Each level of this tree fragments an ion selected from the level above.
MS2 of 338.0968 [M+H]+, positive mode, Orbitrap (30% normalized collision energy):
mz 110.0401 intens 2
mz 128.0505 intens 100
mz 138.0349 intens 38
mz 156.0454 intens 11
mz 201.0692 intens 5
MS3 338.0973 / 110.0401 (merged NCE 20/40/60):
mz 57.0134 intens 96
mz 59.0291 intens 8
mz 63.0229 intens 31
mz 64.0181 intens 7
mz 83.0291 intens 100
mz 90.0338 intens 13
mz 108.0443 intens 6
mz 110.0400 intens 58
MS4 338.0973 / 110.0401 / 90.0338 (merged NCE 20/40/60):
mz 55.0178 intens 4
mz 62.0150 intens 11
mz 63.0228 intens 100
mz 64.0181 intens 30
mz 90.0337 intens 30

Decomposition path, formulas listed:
C15H17FN3O3S+, minus C9H12N2O3S gives C6H5FN+, minus FH gives C6H4N+
What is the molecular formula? C15H16FN3O3S
2D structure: CN(C)S(=O)(=O)c1cccc(NC(=O)Cc2ccc(F)cn2)c1
